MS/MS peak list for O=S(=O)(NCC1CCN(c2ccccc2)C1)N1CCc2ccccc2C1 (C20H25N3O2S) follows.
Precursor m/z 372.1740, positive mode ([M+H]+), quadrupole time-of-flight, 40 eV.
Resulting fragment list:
strong (>30%): 134.097 [C9H12N+] 146.097 [C10H12N+] 158.097 [C11H12N+] 239.086
medium (5-30%): 104.051 [C7H6N+] 106.066 [C7H8N+] 131.074 [C9H9N+] 143.074 [C10H9N+]
Collision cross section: 188.8
